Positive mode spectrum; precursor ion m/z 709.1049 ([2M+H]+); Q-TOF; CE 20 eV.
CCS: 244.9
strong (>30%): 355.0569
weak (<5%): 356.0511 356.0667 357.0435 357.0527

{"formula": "C15H12F2N2O4S"}
